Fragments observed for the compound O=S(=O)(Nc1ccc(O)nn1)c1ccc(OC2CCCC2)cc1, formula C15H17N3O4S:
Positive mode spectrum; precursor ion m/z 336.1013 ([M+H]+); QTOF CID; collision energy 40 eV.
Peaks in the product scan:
93.034:100[C6H5O+] 109.029:41 112.051:32[C4H6N3O+] 121.040:20 141.001:11[C6H5O2S+] 156.996:100[C6H5O3S+] 202.062:11 268.039:8[C10H10N3O4S+]
